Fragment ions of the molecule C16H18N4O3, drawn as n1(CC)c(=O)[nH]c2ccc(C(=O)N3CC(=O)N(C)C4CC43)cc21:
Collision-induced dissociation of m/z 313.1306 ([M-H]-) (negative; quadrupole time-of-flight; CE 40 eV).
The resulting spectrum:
abundant at m/z 160.064 [C9H8N2O-].
less abundant at m/z 132.033 [C7H4N2O-], 133.041 [C7H5N2O-], 172.052 [C9H6N3O-], 186.067 [C10H8N3O-], 190.062 [C9H8N3O2-], 200.083 [C11H10N3O-], 218.095 [C11H12N3O2-], 227.070, 228.077 [C12H10N3O2-], 256.110 [C14H14N3O2-], 313.128 [C16H17N4O3-].
Ion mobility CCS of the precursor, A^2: 179.9
